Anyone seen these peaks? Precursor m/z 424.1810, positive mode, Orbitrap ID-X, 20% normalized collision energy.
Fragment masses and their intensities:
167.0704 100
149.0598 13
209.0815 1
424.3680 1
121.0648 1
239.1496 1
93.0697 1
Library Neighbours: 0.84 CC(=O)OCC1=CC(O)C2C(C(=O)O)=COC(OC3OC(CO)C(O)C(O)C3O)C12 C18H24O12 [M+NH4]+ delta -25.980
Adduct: [M+NH4]+
Formula: C17H26O11
Class: Terpene glycosides
Np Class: Terpenoids; Monoterpenoids; Iridoids monoterpenoids
Smiles: CC(=O)OC1(C)CC(O)C2(O)C=COC(OC3OC(CO)C(O)C(O)C3O)C12
Name: 8-O-Acetylharpagide
